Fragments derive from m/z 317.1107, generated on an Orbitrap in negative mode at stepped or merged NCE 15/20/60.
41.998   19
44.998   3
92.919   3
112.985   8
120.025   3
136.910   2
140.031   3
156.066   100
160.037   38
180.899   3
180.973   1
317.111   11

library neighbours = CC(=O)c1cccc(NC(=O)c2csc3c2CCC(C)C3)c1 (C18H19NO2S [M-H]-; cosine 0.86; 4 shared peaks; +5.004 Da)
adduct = [M-H]-
candidate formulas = C11H24ClFN2O3S (-0.1 ppm), C9H18ClF3N6O (-0.9 ppm), C18H20FO2P (-1.6 ppm), C14H17F3N2O3 (-3.6 ppm), C9H23FN4O3S2 (-5.0 ppm); 30 CHNOPSFCl formulas within 5 ppm
formula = C14H17F3N2O3
rdbe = 6
smiles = O=C(NCC1(O)CCOCC1)Nc1ccccc1C(F)(F)F
